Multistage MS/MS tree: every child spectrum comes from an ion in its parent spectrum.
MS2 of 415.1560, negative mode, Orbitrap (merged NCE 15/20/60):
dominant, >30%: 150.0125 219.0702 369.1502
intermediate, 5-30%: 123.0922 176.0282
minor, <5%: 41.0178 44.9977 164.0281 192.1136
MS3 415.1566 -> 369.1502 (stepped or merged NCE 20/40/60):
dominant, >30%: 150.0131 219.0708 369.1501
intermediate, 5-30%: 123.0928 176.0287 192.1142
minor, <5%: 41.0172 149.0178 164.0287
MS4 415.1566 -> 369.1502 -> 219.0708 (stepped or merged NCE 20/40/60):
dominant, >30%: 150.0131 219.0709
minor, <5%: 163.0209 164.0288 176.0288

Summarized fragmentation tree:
C19H23N6O3S- -(CH2O2)-> C18H21N6OS- -(C8H10N2O)-> C10H11N4S-
1. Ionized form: [M+HCOO]-
2. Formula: C18H22N6OS
3. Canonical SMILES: CC(C)(C)c1[nH]ncc1C(=O)N1CCN(c2ncnc3sccc23)CC1
